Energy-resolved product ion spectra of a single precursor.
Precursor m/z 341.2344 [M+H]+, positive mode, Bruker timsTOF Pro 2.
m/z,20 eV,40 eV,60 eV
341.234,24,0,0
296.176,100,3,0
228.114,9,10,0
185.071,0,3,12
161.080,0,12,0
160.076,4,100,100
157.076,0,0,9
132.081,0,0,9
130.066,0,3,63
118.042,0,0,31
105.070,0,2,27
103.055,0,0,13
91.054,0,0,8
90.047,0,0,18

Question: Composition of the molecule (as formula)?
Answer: C20H28N4O
Question: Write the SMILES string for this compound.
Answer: CN(C)CCN(C(=O)c1ccc(Cn2ccnc2)cc1)C1CCCC1
